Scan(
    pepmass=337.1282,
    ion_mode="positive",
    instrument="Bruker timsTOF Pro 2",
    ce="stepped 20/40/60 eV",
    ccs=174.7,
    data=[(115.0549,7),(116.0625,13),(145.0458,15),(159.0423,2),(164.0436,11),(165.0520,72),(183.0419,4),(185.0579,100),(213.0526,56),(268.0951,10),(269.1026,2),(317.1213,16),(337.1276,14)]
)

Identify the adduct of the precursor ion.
[M+H]+
neutral_monoisotopic_mass:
336.1198
Ion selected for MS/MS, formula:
C16H16F3N4O+
Annotate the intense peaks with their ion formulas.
317.1213 C16H15F2N4O+, 268.0951 C14H13F3NO+, 213.0526 C11H8F3O+, 185.0579 C10H8F3+, 183.0419 C10H6F3+
State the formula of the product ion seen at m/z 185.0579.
C10H8F3+
Neutral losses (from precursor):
FH (hydrogen fluoride) to 317.1213
Which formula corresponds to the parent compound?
C16H15F3N4O
Number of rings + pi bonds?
10
Which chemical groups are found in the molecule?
amide; benzene ring; trifluoromethyl
Candidate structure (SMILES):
O=C(N1CC(n2ccnn2)C1)C1(c2cccc(C(F)(F)F)c2)CC1
